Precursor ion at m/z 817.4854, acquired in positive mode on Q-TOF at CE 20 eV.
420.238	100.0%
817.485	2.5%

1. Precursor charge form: [2M+Na]+
2. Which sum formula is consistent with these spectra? C22H31N5O2
